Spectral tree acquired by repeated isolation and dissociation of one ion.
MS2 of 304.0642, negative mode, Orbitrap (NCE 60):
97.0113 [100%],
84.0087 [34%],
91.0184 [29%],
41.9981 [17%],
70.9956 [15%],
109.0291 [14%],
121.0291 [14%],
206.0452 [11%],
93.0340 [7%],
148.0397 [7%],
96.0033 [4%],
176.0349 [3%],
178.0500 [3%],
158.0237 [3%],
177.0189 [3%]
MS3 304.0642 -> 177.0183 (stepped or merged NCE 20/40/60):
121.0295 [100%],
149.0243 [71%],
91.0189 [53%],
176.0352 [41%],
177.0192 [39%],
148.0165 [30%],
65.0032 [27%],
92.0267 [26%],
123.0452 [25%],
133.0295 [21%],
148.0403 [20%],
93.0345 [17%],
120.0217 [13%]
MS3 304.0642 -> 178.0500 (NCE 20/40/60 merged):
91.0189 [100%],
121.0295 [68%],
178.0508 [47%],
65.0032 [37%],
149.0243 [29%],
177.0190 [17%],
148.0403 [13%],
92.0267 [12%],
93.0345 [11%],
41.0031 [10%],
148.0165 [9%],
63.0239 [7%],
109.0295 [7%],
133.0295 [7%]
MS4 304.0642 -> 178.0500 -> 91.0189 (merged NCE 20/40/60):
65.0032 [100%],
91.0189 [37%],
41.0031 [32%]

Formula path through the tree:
C15H14NO4S- -(C6H9NS)-> C9H5O4-
C15H14NO4S- -(C6H6OS)-> C9H8NO3- -(C3H5NO2)-> C6H3O-
adduct	[M-H]-
formula	C15H15NO4S
smiles	Cc1ccsc1C(O)CNC(=O)c1ccc2c(c1)OCO2
